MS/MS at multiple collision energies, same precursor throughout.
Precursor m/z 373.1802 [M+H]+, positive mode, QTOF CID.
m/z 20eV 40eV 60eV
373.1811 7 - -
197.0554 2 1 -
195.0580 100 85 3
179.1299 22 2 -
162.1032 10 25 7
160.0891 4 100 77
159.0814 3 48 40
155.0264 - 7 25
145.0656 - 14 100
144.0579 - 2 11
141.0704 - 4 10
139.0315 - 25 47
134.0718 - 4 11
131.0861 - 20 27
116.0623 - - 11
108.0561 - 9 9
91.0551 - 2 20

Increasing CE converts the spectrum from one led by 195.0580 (C11H12ClO+) to one led by 145.0656 (C10H9O+).
1. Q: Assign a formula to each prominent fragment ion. 195.0580 C11H12ClO+; 179.1299 C9H15N4+; 162.1032 C9H12N3+; 159.0814 C11H11O+; 155.0264 C8H8ClO+; 145.0656 C10H9O+; 139.0315 C8H8Cl+; 134.0718 C7H8N3+
2. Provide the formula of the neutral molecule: C20H25ClN4O
3. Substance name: N-(9-chloro-7-methyl-2,3,4,5-tetrahydro-1-benzoxepin-5-yl)-1-(pyrimidin-2-yl)piperidin-4-amine
4. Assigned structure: Cc1cc(Cl)c2c(c1)C(NC1CCN(c3ncccn3)CC1)CCCO2
